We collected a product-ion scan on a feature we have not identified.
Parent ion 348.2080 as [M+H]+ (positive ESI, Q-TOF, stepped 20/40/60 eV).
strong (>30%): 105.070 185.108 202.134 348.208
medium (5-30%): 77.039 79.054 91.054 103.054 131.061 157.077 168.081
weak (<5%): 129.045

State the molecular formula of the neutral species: C22H25N3O. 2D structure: CC(CC(=O)NC1CCN(c2ccccc2C#N)CC1)c1ccccc1.
